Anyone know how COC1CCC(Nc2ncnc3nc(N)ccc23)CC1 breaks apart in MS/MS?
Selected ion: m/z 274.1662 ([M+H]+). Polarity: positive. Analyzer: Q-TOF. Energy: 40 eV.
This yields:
> 30 %: m/z 162.078 [C7H8N5+],145.051 [C7H5N4+]
5–30 %: m/z 118.041,81.071 [C6H9+],135.067
≤ 5 %: m/z 79.055 [C6H7+],274.167 [C14H20N5O+],242.141 [C13H16N5+]
